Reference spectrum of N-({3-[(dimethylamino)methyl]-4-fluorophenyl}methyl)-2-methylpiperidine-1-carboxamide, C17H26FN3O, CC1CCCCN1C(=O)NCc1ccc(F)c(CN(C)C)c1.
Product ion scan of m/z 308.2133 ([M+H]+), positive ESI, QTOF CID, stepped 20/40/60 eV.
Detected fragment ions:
<pre>
- 83.086:83 C6H11+
- 98.097:693 C6H12N+
- 100.112:164 C6H14N+
- 126.092:357 C7H12NO+
- 164.051:246 C9H7FNO+
- 209.109:326 C11H14FN2O+
- 263.155:215 C15H20FN2O+
- 308.214:1000 C17H27FN3O+
</pre>
